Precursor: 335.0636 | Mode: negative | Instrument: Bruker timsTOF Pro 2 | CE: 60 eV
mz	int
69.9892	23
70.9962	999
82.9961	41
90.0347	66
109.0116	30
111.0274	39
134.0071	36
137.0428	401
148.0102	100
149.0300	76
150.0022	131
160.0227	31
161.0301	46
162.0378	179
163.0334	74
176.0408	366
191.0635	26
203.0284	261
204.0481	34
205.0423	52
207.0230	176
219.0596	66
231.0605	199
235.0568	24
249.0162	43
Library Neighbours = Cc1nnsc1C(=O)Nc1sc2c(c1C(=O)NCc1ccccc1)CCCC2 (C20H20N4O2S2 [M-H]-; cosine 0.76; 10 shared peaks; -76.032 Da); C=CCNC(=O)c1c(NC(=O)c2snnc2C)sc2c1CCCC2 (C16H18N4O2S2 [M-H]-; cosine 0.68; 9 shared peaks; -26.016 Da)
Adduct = [M-H]-
Candidate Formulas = C16H14ClF5 (+1.4 ppm), C14H16N4O2S2 (-1.8 ppm), C12H17ClN2O7 (-4.6 ppm), C15H14FN2O4P (+10.0 ppm); 110 CHNOPSFCl formulas within 10 ppm
Formula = C14H16N4O2S2
Smiles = CNC(=O)c1c(NC(=O)c2snnc2C)sc2c1CCCC2
